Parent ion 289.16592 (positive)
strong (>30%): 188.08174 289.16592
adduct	[M+H]+
neutral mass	288.1586
formula	C15H20N4O2
fragments	188.08174 C10H10N3O+
groups	amide, tertiary amine, pyridine, morpholine, imidazole
smiles	CC1COCCN1CCNC(=O)c1cn2ccccc2n1
instrument	Orbitrap ID-X
collision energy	20% (normalized)
